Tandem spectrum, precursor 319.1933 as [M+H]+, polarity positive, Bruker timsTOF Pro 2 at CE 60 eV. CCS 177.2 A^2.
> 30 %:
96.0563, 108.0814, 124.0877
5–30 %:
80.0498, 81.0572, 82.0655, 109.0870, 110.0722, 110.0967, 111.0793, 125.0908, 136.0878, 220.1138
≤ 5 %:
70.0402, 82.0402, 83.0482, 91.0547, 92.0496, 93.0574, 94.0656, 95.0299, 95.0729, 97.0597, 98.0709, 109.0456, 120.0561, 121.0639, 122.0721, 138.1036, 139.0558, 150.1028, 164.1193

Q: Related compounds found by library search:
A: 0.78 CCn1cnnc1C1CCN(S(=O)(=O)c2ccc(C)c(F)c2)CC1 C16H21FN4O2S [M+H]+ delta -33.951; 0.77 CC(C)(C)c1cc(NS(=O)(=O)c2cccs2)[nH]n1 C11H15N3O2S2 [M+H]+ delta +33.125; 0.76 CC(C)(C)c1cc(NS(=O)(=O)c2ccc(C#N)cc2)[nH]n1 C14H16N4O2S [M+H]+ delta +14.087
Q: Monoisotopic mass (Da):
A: 318.1856
Q: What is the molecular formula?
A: C17H23FN4O
Q: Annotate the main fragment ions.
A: 220.1138 C13H15FNO+, 110.0967 C7H12N+, 80.0498 C5H6N+
Q: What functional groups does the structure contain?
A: tertiary amine; benzene ring; piperidine; aryl fluoride
Q: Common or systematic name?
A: 4-(4-ethyl-4H-1,2,4-triazol-3-yl)-1-[2-(4-fluorophenoxy)ethyl]piperidine
Q: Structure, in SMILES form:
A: c1cc(OCCN2CCC(c3nncn3CC)CC2)ccc1F
